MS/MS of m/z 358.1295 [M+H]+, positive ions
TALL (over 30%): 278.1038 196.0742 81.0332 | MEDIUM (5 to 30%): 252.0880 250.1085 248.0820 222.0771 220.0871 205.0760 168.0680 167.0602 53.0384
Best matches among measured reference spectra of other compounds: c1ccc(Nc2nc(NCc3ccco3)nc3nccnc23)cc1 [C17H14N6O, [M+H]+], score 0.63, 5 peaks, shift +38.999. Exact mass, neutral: 357.1226. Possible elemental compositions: C12H25ClFN5S2 (-0.5 ppm), C20H15N5O2 (-1.0 ppm), C11H20F5NO6 (+3.2 ppm); 36 CHNOPSFCl formulas within 5 ppm. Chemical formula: C20H15N5O2. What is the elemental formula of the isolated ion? C20H16N5O2+. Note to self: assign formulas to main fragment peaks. 278.1038 C15H12N5O+, 252.0880 C13H10N5O+, 250.1085 C14H12N5+, 222.0771 C12H8N5+, 196.0742 C11H8N4+, 81.0332 C5H5O+, 53.0384 C4H5+. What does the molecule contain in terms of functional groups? amide; pyridine; furan; pyrazole; alkyne. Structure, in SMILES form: C#CCNC(=O)c1cc(-c2cccnc2)nc2c1cnn2Cc1ccco1. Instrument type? Orbitrap ID-X. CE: NCE 60.
